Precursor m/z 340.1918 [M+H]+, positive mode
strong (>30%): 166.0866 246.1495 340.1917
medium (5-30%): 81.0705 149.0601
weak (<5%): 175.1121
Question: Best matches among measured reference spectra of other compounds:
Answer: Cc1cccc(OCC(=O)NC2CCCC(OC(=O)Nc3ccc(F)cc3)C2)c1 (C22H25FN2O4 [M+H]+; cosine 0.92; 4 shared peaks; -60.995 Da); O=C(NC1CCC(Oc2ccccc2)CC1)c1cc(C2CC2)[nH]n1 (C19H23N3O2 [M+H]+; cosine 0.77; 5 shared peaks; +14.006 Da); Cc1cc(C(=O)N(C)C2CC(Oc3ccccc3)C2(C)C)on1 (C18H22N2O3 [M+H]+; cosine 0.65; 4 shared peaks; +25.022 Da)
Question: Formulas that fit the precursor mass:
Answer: C13H27ClFN5O2 (+2.3 ppm), C21H25NO3 (+3.2 ppm), C19H27F2NS (+3.8 ppm), C16H26ClN5O (+5.7 ppm), C16H25F4NO2 (+7.0 ppm); 30 CHNOPSFCl formulas within 10 ppm
Question: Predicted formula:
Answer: C21H25NO3
Question: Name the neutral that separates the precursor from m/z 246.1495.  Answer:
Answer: C6H6O
Question: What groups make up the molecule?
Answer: amide, benzene ring, furan
Question: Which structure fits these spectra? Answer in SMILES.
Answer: O=C(NC1CCC(Oc2ccccc2)CC1)c1occ2c1CCCC2
Question: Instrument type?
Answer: Bruker timsTOF Pro 2
Question: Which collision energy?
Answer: 20 eV
Question: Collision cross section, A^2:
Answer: 192.4
